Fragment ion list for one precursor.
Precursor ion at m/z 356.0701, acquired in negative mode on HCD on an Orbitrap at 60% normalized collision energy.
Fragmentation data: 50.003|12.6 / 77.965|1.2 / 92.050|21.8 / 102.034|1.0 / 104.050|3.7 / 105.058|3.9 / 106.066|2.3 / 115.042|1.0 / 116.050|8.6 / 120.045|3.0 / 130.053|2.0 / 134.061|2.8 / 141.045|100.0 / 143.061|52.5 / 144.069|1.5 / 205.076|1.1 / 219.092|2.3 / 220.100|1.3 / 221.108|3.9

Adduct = [M-H]-
Neutral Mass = 357.0783
Precursor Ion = C17H14N3O4S-
Formula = C17H15N3O4S
Smiles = Cc1cc(NS(=O)(=O)c2cnn(-c3ccccc3)c2)cc(C(=O)O)c1
